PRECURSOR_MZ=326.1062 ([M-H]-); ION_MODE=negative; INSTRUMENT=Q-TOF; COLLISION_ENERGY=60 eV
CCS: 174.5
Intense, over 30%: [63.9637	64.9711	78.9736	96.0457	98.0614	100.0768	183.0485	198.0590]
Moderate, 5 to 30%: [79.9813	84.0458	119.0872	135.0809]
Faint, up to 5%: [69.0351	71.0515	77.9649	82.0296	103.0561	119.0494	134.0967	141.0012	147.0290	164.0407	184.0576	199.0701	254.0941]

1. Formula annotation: C15H21NO5S
2. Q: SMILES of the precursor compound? CC(C)c1ccc(C(=O)O)cc1S(=O)(=O)N1CCC(O)C1C
